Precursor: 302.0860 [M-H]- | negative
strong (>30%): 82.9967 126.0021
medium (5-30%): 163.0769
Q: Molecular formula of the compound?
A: C16H17NO3S
Q: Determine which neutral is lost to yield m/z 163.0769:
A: C6H5NOS
Q: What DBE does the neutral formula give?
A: 9
Q: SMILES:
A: Cc1cccc(CC(CNC(=O)c2cccs2)C(=O)O)c1
Q: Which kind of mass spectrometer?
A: Bruker timsTOF Pro 2
Q: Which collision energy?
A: 40 eV
Q: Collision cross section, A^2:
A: 176.5
